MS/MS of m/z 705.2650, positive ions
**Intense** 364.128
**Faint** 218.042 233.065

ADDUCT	[2M+Na]+
FORMULA	C18H19N3O4
SMILES	COCC(=O)Nc1ccc(OC)c(OCc2cn3ccccc3n2)c1
NAME	N-[3-({imidazo[1,2-a]pyridin-2-yl}methoxy)-4-methoxyphenyl]-2-methoxyacetamide
INSTRUMENT	Bruker timsTOF Pro 2
COLLISION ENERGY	20/40/60 eV combined
CCS	262.7
